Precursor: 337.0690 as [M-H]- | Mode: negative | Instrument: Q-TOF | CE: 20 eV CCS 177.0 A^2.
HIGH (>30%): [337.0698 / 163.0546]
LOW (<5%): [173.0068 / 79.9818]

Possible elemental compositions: C15H18N2O3S2 (+1.2 ppm), C12H23Cl2F2O2P (-5.3 ppm), C15H15FN2O4S (+7.8 ppm); 108 CHNOPSFCl formulas within 10 ppm
Which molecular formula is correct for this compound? C15H18N2O3S2
Proposed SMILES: NS(=O)(=O)C1CCCN(C(=O)Cc2csc3ccccc23)C1
What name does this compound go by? 1-[2-(1-benzothiophen-3-yl)acetyl]piperidine-3-sulfonamide
